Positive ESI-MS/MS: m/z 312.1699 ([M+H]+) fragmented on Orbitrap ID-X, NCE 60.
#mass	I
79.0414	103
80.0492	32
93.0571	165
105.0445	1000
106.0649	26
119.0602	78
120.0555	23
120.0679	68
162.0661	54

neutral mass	311.1634
formula	C18H21N3O2
rdbe	10
smiles	CC(C)(C)c1ccccc1OCC(=O)NN=Cc1ccncc1
name	2-(2-tert-butylphenoxy)-N'-(4-pyridinylmethylene)acetohydrazide
